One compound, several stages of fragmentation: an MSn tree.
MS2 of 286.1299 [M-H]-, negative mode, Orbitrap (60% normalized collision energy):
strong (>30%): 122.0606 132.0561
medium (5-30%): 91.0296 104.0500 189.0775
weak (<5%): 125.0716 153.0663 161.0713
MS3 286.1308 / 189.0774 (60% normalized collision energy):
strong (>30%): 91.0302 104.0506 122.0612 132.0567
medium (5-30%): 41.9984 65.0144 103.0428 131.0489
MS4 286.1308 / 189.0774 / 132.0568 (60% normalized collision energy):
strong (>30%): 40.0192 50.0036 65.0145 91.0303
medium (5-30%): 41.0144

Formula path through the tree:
C14H16N5O2-, minus C5H7NO gives C9H9N4O-, minus C2H3NO gives C7H6N3-
Q: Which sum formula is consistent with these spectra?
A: C14H17N5O2
Q: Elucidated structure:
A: O=C(CNC(=O)C1CCCN1)Nc1ccc2cn[nH]c2c1
